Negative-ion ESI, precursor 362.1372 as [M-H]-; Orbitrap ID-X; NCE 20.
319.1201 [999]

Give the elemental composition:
C18H17N7O2
Determine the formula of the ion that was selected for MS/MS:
C18H16N7O2-
Which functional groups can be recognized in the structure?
amide, benzene ring
Propose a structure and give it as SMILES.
NC(=O)C1Cc2ccccc2CN1C(=O)c1cccc(-n2nnnc2N)c1
